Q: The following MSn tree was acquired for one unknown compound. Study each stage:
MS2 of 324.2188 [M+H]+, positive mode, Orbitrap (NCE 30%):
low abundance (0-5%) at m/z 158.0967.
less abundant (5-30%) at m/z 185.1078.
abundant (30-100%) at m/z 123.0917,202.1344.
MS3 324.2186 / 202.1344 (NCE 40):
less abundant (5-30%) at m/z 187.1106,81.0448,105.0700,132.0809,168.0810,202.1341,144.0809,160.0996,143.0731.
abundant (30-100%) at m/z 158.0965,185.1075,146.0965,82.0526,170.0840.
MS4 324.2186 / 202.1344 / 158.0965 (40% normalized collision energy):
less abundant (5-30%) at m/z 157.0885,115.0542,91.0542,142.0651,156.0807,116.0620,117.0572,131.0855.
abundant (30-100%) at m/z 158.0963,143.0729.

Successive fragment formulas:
C19H26N5+, minus C7H10N2 gives C12H16N3+, minus CH4N2 gives C11H12N+
Formula: C19H25N5
Smiles: Cc1ccc(C)c(-n2ncc(NC(C)c3cc(C)n(C)n3)c2C)c1
